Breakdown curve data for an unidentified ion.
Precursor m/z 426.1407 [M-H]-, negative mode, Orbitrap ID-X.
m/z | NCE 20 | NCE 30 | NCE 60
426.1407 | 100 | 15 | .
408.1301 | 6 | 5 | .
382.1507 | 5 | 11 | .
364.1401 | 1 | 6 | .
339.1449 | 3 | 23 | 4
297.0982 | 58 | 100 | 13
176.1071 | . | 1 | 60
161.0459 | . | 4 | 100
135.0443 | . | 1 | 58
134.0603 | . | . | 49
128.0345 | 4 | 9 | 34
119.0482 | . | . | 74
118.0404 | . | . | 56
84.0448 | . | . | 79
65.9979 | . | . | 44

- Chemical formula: C20H21N5O6
- Molecule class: Amino acids, peptides, and analogues
- Suggested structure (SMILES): c12c(CCc3ccc(C(=O)NC(CCC(=O)O)C(=O)O)cc3)c[nH]c1[nH]c(N)nc2=O
